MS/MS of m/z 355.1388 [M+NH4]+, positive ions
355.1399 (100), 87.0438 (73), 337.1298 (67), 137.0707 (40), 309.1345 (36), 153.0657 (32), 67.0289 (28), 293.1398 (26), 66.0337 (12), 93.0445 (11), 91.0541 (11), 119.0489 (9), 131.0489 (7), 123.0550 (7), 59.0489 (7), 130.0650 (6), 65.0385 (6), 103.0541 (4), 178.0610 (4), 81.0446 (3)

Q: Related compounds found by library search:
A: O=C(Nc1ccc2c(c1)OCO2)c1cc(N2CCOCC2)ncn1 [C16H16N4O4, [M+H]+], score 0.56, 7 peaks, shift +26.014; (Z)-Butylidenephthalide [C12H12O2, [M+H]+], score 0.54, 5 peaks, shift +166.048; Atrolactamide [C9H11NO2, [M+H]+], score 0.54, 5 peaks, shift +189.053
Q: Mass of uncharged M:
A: 337.1038
Q: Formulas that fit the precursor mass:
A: C15H19ClF3NO2 (-2.0 ppm), C16H14F3N3O2 (+3.5 ppm), C10H16FN5O7 (+4.7 ppm); 36 CHNOPSFCl formulas within 5 ppm
Q: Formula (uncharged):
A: C16H14F3N3O2
Q: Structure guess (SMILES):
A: CC(C(=O)N1Cc2ccccc2C1)n1nc(C(F)(F)F)ccc1=O
Q: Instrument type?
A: Orbitrap ID-X, MSn scans merged into one pseudo-MS2
Q: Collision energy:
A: stepped or merged NCE 20/40/45/60
